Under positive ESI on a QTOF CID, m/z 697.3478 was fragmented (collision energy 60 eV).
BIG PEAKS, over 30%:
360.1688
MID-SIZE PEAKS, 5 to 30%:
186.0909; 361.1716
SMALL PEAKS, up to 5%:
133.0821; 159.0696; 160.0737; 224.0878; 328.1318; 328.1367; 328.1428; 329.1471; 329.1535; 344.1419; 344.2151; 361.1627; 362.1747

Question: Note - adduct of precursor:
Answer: [2M+Na]+
Question: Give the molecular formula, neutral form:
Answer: C20H23N3O2
Question: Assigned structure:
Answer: COCc1ccccc1NC(C)c1nnc(-c2ccc(C)c(C)c2)o1
